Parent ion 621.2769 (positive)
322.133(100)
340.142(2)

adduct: [2M+Na]+
neutral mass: 299.1434
formula: C17H18FN3O
instrument: Bruker timsTOF Pro 2
collision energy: 20/40/60 eV combined
ccs: 289.8
